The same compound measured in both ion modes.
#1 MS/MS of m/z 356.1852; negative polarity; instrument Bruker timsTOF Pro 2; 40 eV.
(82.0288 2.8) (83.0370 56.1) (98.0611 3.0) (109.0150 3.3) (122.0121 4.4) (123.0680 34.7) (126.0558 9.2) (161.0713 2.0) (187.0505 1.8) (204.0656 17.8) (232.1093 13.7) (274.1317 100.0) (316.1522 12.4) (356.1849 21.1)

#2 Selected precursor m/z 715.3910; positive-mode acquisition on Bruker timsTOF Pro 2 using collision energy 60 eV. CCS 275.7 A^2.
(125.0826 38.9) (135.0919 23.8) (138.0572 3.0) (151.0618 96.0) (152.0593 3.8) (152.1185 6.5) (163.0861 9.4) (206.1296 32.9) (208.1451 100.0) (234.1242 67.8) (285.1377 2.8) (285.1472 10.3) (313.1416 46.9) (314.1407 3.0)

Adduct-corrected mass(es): 357.1925 from 356.1852 as [M-H]-, 357.1919 from 715.3910 as [2M+H]+.
Q: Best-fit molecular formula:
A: C17H23N7O2
Q: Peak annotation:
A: from the [M-H]- precursor, 316.1522 C14H18N7O2-; 232.1093 C12H14N3O2-; 126.0558 C6H8NO2-; 123.0680 C5H7N4-; 83.0370 C2H3N4-
Q: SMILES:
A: CCN1C(=O)CC(C(=O)Nc2nncn2C2CC2)C1c1cnn(C)c1C
